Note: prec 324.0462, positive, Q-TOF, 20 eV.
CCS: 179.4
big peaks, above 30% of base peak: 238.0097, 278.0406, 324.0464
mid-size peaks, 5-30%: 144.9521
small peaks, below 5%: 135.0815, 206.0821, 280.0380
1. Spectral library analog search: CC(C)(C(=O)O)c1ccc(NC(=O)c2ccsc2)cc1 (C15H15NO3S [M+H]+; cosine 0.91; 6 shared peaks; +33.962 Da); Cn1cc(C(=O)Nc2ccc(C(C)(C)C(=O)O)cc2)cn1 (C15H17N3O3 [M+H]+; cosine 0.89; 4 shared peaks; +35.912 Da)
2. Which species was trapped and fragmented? [M+H]+
3. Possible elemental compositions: C12H9N3O8 (-0.1 ppm), C15H14ClNO3S (+2.0 ppm), C12H13Cl2F2N3O (-4.5 ppm), C7H19Cl2N5OS2 (-5.8 ppm), C9H12F2N5O2PS (-8.7 ppm); 90 CHNOPSFCl formulas within 10 ppm
4. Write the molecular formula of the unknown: C15H14ClNO3S
5. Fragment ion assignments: 278.0406 C14H13ClNOS+; 238.0097 C11H9ClNOS+; 144.9521 C5H2ClOS+
6. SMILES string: CC(C)(C(=O)O)c1ccc(NC(=O)c2ccc(Cl)s2)cc1
